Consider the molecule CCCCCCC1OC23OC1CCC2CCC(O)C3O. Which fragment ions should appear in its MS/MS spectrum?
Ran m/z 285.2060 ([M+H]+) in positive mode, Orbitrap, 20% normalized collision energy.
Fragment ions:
strong (>30%): 121.101 [C9H13+] 161.133 [C12H17+] 179.143 [C12H19O+] 197.154 [C12H21O2+] 217.159 [C15H21O+] 235.170 [C15H23O2+] 253.180 [C15H25O3+]
medium (5-30%): 57.034 [C3H5O+] 125.096 [C8H13O+] 149.096 [C10H13O+] 189.164 [C14H21+] 249.185 [C16H25O2+]
